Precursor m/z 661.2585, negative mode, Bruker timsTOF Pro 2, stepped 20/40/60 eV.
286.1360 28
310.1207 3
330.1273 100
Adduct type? [2M-H]-. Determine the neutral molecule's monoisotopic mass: 331.1332. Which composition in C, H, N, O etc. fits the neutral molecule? C17H18FN3O3. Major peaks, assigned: 286.1360 C16H17FN3O-. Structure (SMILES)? Cc1nn(C)c(C)c1C(=O)N1CCc2c(F)ccc(C(=O)O)c2C1.
